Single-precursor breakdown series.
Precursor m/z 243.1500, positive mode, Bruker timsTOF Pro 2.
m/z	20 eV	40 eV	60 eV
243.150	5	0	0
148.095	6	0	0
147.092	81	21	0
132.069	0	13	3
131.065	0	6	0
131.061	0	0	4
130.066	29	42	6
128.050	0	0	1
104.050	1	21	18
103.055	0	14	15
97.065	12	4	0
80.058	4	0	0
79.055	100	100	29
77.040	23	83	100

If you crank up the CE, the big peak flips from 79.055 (C6H7+) to 77.040 (C6H5+).
adduct	[M+H]+
formula	C15H18N2O
smiles	CC(NC1C=CC(CO)C1)c1ccc(C#N)cc1
